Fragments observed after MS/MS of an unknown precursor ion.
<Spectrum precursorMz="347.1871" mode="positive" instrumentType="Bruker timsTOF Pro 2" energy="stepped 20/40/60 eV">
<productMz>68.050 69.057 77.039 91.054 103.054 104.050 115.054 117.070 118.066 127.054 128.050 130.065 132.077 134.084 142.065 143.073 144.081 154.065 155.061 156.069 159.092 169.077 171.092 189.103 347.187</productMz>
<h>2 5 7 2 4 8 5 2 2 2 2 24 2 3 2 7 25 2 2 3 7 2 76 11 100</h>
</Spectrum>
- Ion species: [M+H]+
- Best-fit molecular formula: C21H22N4O
- Groups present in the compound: lactam, aniline nitrogen, benzene ring, pyrazole
- What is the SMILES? c1cccc(-n2cc(CNc3ccc4c(c3)CCCC(=O)N4)c(C)n2)c1
- Name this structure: 7-{[(3-methyl-1-phenyl-1H-pyrazol-4-yl)methyl]amino}-2,3,4,5-tetrahydro-1H-1-benzazepin-2-one
